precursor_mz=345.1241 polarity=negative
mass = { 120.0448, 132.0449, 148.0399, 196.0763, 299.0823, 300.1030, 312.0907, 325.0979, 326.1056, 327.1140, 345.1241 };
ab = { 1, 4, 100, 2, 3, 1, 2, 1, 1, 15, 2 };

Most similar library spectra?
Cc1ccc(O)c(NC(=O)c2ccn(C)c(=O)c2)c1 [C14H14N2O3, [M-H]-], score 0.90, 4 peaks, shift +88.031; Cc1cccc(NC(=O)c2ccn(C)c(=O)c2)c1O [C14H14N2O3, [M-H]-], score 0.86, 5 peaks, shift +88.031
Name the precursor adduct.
[M-H]-
From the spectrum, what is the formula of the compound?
C21H18N2O3
MS2 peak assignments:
327.1140 C21H15N2O2-, 148.0399 C8H6NO2-, 132.0449 C8H6NO-
Resolved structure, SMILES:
Cc1cccc(O)c1NC(=O)c1cncc(-c2ccc3c(c2)CCO3)c1
MS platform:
Orbitrap ID-X
Energy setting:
45% (normalized)
